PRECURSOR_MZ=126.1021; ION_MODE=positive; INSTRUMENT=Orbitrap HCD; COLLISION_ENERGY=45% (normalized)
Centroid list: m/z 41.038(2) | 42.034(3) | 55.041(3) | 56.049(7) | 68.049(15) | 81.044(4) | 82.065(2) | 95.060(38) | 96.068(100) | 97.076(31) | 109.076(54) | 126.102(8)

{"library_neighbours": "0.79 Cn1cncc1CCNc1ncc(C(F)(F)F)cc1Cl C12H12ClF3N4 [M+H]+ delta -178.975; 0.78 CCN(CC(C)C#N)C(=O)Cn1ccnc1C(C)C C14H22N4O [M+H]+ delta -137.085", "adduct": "[M+H]+", "neutral_mass": "125.0953", "candidate_formulas": "C6H11N3 (-3.8 ppm)", "formula": "C6H11N3", "fragments": "109.076 C6H9N2+, 96.068 C5H8N2+, 95.060 C5H7N2+", "neutral_losses": "H3N (ammonia) to 109.076", "name": "3-Methylhistamine", "smiles": "C(CN)c1cncn1C"}
